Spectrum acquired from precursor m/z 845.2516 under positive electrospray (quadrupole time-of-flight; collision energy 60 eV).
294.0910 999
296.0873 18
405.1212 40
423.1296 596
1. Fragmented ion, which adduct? [2M+H]+
2. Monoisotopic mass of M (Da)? 422.1224
3. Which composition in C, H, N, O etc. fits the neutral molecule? C19H20F2N4O3S
